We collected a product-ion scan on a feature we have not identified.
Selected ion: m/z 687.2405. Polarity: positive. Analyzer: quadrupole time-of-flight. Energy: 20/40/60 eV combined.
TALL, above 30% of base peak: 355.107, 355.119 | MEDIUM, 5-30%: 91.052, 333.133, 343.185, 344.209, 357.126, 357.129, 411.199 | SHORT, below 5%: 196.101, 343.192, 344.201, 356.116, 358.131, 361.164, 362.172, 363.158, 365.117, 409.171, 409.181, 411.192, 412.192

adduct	[2M+Na]+
neutral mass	332.1273
precursor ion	C38H32N8NaO4+
formula	C19H16N4O2
groups	amide; benzene ring
smiles	Cc1ccc(C(=O)Nc2ccccc2NC(=O)c2ccnnc2)cc1
